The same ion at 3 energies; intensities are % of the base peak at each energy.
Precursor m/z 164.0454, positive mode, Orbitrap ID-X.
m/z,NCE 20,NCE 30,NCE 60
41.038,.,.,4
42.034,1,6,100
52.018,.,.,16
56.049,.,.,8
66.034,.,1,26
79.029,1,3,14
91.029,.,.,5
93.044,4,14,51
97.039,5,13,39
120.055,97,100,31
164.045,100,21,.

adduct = [M+H]+
formula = C7H5N3O2
smiles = O=C(O)c1cnc2cccnn12
